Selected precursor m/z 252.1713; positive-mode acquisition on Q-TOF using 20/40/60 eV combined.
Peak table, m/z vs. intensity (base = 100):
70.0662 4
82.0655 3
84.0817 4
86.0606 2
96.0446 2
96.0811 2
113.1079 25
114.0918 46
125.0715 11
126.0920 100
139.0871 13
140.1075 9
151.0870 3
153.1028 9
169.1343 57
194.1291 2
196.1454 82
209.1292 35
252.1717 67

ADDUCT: [M+H]+
FORMULA: C13H21N3O2
SMILES: CCC(=O)N1CCCN(Cc2cc(C)on2)CC1
